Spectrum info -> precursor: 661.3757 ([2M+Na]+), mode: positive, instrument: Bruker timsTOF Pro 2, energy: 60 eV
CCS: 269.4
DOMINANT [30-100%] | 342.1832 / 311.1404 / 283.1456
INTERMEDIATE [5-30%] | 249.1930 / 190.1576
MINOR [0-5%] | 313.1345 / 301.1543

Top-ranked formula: C14H29N3O3S. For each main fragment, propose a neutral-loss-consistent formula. 249.1930 C13H26N2NaO+; 190.1576 C11H21NNa+. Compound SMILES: CCC(C)(C)C1CCC(NC(=O)CNS(=O)(=O)NC)CC1. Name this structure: N-[4-(2-methylbutan-2-yl)cyclohexyl]-2-[(methylsulfamoyl)amino]acetamide.
